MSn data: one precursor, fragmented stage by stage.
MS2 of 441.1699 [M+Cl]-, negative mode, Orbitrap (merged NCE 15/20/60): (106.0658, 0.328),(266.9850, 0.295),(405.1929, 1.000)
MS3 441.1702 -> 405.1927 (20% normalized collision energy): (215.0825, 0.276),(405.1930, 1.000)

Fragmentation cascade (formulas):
C23H26ClN4O3- -(ClH)-> C23H25N4O3-
{"formula": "C23H26N4O3", "smiles": "O=C(Nc1ccc(C(=O)N2CCCC2)cc1)C(=O)N1CCN(c2ccccc2)CC1"}
